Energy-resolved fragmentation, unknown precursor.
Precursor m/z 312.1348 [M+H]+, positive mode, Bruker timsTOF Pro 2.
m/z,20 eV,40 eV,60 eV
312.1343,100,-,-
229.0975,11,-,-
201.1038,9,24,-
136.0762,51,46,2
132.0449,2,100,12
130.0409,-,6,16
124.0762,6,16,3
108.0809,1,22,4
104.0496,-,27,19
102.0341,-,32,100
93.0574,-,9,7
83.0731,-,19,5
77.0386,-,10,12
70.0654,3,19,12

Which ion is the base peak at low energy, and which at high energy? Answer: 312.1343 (C17H18N3O3+) and 102.0341 (C7H4N+), respectively.
Q: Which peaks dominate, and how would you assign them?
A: 229.0975 C13H13N2O2+, 201.1038 C12H13N2O+, 136.0762 C8H10NO+, 132.0449 C8H6NO+, 124.0762 C7H10NO+, 108.0809 C7H10N+, 104.0496 C7H6N+, 102.0341 C7H4N+
Q: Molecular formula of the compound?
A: C17H17N3O3
Q: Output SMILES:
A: Cc1cc(C2CCCN2C(=O)COc2cccc(C#N)c2)on1
